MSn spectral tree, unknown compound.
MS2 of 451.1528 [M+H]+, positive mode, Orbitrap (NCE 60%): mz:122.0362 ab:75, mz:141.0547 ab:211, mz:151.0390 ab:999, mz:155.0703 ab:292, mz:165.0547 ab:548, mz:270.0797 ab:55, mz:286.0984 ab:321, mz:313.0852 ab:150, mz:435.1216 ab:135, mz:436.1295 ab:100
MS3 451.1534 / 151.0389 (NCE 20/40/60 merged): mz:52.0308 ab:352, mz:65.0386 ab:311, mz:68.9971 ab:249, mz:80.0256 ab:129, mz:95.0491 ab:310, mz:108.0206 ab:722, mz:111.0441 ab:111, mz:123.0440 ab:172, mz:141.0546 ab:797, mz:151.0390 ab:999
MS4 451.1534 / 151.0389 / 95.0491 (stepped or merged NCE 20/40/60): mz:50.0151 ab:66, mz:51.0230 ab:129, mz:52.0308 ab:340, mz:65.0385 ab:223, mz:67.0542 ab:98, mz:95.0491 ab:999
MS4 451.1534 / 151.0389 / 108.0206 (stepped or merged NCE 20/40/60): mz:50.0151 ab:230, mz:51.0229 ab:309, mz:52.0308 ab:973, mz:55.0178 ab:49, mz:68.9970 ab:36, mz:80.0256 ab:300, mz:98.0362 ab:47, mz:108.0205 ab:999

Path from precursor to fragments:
C24H24ClN4O3+, minus C16H17ClN4 gives C8H7O3+, minus C2O2 gives C6H7O+
C24H24ClN4O3+, minus C16H17ClN4 gives C8H7O3+, minus C2H3O gives C6H4O2+
1. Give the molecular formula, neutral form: C24H23ClN4O3
2. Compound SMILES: COc1cc(OC)cc(C(=O)Nc2ccc(Cl)c(-c3nc4ccc(N(C)C)cc4[nH]3)c2)c1
3. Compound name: HhAntag
